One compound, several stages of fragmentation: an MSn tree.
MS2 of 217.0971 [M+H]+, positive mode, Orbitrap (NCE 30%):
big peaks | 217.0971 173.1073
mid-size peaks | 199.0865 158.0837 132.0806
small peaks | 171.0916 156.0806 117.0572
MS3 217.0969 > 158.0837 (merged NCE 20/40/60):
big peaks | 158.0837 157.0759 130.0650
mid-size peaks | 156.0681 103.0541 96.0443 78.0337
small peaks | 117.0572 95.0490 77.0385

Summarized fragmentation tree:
C12H13N2O2+ -(C2H3O2)-> C10H10N2+
Question: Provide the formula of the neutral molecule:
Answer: C12H12N2O2
Question: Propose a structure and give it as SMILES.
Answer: Cc1cc(C(=O)O)c(C)n1-c1cccnc1
